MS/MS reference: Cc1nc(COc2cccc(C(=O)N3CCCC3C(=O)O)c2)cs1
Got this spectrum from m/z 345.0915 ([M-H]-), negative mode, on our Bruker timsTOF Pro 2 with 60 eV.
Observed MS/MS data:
- {92.027, 24} C6H4O-
- {93.034, 17} C6H5O-
- {121.029, 13} C7H5O2-
- {134.060, 9} C8H8NO-
- {160.039, 7} C9H6NO2-
- {162.056, 14} C9H8NO2-
- {188.071, 49} C11H10NO2-
- {190.087, 100} C11H12NO2-
